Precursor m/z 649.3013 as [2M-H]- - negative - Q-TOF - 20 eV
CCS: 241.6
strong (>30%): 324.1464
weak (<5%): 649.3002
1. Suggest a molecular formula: C17H19N5O2
2. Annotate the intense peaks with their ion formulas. 324.1464 C17H18N5O2-
